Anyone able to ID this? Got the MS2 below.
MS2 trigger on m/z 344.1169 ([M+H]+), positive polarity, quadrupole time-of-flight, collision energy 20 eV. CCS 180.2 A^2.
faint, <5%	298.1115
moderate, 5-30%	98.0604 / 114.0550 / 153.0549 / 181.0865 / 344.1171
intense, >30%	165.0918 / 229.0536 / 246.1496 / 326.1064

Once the [M+H]+ adduct is accounted for, M = 344.1169 - 1.0073 = 343.1096 Da.
Tolerance 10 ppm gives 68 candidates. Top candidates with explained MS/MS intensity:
C13H15F2N5O4 +1.2 ppm, 83%
C15H21NO6S +1.9 ppm, 100%
C17H18N3O3P +3.0 ppm, 83%
Note: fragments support C15H21NO6S best. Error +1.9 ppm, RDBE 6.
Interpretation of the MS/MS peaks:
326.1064 C15H20NO5S+, loss of water (H2O)
229.0536 C10H13O4S+, loss of C5H9NO2
165.0918 C10H13O2+, loss of C5H9NO4S
114.0550 C5H8NO2+, loss of C10H14O4S
98.0604 C5H8NO+, loss of C10H14O5S
Result: 1-(3,4-diethoxybenzenesulfonyl)pyrrolidine-3-carboxylic acid | C15H21NO6S | CCOc1ccc(S(=O)(=O)N2CCC(C(=O)O)C2)cc1OCC
